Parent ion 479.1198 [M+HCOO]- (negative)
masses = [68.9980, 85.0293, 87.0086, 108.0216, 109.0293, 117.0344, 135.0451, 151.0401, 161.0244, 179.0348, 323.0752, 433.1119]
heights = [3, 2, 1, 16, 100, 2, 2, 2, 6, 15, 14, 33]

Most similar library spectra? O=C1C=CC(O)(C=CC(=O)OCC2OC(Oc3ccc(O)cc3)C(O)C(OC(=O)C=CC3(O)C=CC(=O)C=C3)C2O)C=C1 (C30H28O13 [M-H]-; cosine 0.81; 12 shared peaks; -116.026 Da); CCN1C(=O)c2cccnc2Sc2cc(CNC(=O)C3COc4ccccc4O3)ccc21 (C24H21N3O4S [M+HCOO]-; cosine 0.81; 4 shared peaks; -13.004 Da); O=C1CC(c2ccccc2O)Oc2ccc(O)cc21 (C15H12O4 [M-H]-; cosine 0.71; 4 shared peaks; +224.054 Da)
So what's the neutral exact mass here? 434.1213
Which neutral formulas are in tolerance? C21H22O10 (+0.7 ppm), C31H15FN2 (-0.8 ppm), C14H19FN6O9 (+4.2 ppm); 136 CHNOPSFCl formulas within 5 ppm
Best-fit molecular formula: C21H22O10
Calculate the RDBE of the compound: 11
Q: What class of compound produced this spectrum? Lipids and lipid-like molecules / Saccharolipids
Output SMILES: C1=CC(=O)C=CC1(O)C=CC(=O)OCC1OC(Oc2ccc(O)cc2)C(O)C(O)C1O
What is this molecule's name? Robustaside D
In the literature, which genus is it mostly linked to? Grevillea
MS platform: Orbitrap ID-X
Collision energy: stepped or merged NCE 15/20/60
